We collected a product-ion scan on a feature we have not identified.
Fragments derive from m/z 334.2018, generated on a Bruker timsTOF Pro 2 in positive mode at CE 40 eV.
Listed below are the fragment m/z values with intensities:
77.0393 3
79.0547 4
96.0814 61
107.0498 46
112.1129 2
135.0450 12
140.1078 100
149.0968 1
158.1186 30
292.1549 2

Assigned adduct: [M+H]+. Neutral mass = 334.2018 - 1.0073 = 333.1945 Da.
Mass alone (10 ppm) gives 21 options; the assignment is C19H27NO4, error +1.5 ppm, RDBE 7.
The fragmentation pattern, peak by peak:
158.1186 C8H16NO2+, loss of C11H12O2
140.1078 C8H14NO+, loss of C11H14O3
135.0450 C8H7O2+, loss of C11H21NO2
107.0498 C7H7O+, loss of C12H21NO3
96.0814 C6H10N+, loss of C13H18O4
Parts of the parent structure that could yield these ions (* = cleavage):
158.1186 *N1CCCC(CCC(=O)O)C1
135.0450 *Oc1ccccc1CC(*)=O
107.0498 *Cc1ccccc1O*
96.0814 *CC1CCCN(*)C1
Spectrum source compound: c1cccc(CC(=O)N2CCCC(CCC(=O)O)C2)c1OC(C)C, C19H27NO4.
